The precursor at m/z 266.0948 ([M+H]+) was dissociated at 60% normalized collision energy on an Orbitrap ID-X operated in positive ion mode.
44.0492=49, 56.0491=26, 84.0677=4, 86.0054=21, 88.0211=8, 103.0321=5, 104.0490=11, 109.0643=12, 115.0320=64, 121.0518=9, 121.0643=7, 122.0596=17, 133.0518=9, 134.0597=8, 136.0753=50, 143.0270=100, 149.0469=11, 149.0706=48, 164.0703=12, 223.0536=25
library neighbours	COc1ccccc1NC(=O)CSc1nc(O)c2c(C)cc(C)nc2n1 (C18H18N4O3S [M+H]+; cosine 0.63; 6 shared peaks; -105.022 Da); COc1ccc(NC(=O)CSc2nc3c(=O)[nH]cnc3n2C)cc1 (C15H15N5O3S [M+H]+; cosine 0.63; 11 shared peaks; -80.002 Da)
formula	C12H15N3O2S
rdbe	7
smiles	COc1ccc(NC(=O)CSC2=NCCN2)cc1
